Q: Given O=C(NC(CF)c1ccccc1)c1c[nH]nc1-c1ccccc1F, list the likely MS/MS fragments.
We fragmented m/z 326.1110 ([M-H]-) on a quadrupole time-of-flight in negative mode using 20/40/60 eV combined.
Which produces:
[306.106,100]
[161.052,52]
[256.089,30]
[286.100,20]
[276.095,12]
[326.112,12]
[183.056,10]
[184.052,10]
[186.048,9]
[141.046,5]
[133.045,3]
[168.033,3]
[228.082,3]
CCS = 175.6
